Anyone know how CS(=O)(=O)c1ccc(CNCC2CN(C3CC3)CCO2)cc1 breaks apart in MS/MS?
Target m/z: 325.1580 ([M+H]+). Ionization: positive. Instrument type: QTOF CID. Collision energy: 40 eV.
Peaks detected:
(77.0390, 2) (C6H5+) / (84.0813, 3) (C5H10N+)
(85.0529, 9) (C4H7NO+) / (86.0606, 7) (C4H8NO+)
(98.0971, 8) (C6H12N+) / (100.0766, 3) (C5H10NO+)
(107.0496, 100) (C7H7O+) / (110.0972, 3) (C7H12N+)
(114.0919, 8) (C6H12NO+) / (126.0918, 2) (C7H12NO+)
(128.1076, 19) (C7H14NO+) / (140.1074, 4) (C8H14NO+)
(169.0321, 22) (C8H9O2S+) / (198.0586, 3) (C9H12NO2S+)
